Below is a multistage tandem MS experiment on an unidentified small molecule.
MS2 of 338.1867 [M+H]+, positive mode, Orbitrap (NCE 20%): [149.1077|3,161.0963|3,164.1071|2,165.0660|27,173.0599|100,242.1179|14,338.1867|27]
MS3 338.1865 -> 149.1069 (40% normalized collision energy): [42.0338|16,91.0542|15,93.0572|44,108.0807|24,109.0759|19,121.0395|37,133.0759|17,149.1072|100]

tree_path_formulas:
C20H24N3O2+ -(C11H11NO2)-> C9H13N2+
Anyone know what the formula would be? C20H23N3O2
Write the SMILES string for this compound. CCc1ccc2occ(C(=O)N3CCCC3c3cn(C)nc3C)c2c1
